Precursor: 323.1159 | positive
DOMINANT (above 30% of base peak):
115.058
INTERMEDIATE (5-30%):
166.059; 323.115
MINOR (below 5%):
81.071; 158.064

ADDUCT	[M+H]+
CANDIDATE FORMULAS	C12H17F3N4OS (+3.4 ppm), C14H24ClO4P (-4.5 ppm), C16H22Cl2F2 (+6.1 ppm); 60 CHNOPSFCl formulas within 10 ppm
FORMULA	C12H17F3N4OS
SMILES	CC1(CNC(=O)Nc2cnn(CC(F)(F)F)c2)CCCS1
INSTRUMENT	Bruker timsTOF Pro 2
COLLISION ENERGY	20 eV
CCS	170.0
